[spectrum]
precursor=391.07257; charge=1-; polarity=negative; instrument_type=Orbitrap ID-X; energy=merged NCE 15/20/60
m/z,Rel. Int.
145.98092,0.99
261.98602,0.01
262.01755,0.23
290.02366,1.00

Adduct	[M-H]-
Formula	C16H14ClFN6O3
Precursor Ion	C16H13ClFN6O3-
Fragments	145.98092 C5H2ClFNO-
Class	Organoheterocyclic compounds > Azoles > Tetrazoles
Smiles	NC(CC(=O)O)Cn1nnc(-c2ccc(Oc3ncc(Cl)cc3F)cc2)n1
